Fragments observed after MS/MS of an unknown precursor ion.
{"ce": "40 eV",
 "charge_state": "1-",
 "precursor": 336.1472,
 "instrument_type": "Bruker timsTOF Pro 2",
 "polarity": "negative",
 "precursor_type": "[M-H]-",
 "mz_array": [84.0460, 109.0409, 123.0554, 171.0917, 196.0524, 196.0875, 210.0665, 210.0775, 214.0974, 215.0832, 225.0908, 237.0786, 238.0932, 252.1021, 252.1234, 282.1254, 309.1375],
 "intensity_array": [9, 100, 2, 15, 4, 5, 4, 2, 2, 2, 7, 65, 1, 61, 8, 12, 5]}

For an [M-H]- ion, the uncharged species has mass 336.1472 + 1.0073 = 337.1545 Da.
Accurate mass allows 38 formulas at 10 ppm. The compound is C18H19N5O2 (+1.8 ppm, 12 rings plus double bonds).
Sub-formulas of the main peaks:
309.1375 C17H17N4O2-, loss of hydrogen cyanide (CHN)
252.1234 C14H14N5-, loss of C4H4O2
210.0665 C12H8N3O-, loss of C6H10N2O
196.0875 C12H10N3-, loss of C6H8N2O2
196.0524 C11H6N3O-, loss of C7H12N2O
171.0917 C11H11N2-, loss of C7H7N3O2
109.0409 C5H5N2O-, loss of C13H13N3O
So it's c1(C)cc(C)nn1-c1ccc(C(=O)NCc2nnc(C3CC3)o2)cc1, which fits C18H19N5O2.
